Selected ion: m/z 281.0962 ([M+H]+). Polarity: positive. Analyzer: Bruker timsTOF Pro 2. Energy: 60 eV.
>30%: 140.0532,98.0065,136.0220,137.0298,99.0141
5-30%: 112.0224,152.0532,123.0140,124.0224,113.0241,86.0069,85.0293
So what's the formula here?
C13H16N2O3S
Identify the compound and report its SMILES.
O=C(O)C1CC1C(=O)N1CCCC(c2nccs2)C1
